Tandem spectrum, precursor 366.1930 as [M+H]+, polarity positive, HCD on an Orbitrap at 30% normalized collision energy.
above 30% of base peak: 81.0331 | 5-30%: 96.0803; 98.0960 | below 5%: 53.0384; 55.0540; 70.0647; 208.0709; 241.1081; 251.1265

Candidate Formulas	C15H26F3N5S (-1.0 ppm), C20H23N5O2 (+1.5 ppm), C16H31NO6S (-4.1 ppm); 21 CHNOPSFCl formulas within 5 ppm
Formula	C20H23N5O2
Fragments	98.0960 C6H12N+; 96.0803 C6H10N+; 81.0331 C5H5O+
Smiles	C1CN(C)CCC1N(Cc1ccco1)C(=O)c1cccc(-n2cccn2)n1
